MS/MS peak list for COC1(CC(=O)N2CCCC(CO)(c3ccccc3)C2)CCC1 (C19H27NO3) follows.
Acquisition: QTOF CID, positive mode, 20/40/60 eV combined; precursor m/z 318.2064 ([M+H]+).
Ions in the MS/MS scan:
91.055 / 55 C7H7+; 115.055 / 3 C9H7+; 117.071 / 2 C9H9+; 128.063 / 4 C10H8+; 129.071 / 15 C10H9+; 142.078 / 2 C11H10+; 155.086 / 2 C12H11+; 157.102 / 6 C12H13+; 158.061 / 3 C10H8NO+; 172.113 / 4 C12H14N+; 174.129 / 14 C12H16N+; 192.139 / 3 C12H18NO+; 200.108 / 18 C13H14NO+; 218.118 / 13 C13H16NO2+; 268.171 / 4 C18H22NO+; 286.181 / 100 C18H24NO2+; 318.207 / 25 C19H28NO3+
